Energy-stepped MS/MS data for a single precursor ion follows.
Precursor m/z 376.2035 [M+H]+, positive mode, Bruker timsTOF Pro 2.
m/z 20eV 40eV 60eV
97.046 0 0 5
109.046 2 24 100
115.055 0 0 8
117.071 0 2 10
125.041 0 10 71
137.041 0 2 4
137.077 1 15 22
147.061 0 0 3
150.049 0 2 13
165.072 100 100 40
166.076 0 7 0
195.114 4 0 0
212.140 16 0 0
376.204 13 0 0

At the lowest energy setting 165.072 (C10H10FO+) is the base peak; at the highest, 109.046 (C7H6F+) is.
- What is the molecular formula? C20H26FN3O3
- Deduced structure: CC(C)(C)c1noc(CCCC(=O)NC2CCCOc3cc(F)ccc32)n1
- Name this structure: 4-(3-tert-butyl-1,2,4-oxadiazol-5-yl)-N-(8-fluoro-2,3,4,5-tetrahydro-1-benzoxepin-5-yl)butanamide
